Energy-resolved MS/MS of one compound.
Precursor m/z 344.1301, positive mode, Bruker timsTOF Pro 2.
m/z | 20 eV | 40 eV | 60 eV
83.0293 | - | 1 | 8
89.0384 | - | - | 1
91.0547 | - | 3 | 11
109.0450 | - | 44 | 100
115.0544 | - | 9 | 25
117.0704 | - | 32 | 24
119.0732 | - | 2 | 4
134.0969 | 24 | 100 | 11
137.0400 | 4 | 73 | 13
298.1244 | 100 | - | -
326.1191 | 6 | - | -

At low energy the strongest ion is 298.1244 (C18H17FNO2+), but at high energy 109.0450 (C7H6F+) outgrows it.
{"adduct": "[M+H]+", "fragments": "298.1244 C18H17FNO2+; 137.0400 C8H6FO+; 134.0969 C9H12N+; 117.0704 C9H9+; 115.0544 C9H7+; 109.0450 C7H6F+; 91.0547 C7H7+", "formula": "C19H18FNO4", "smiles": "CC(CNC(=O)C1Cc2cc(F)ccc2O1)(C(=O)O)c1ccccc1", "name": "3-[(5-fluoro-2,3-dihydro-1-benzofuran-2-yl)formamido]-2-methyl-2-phenylpropanoic acid"}
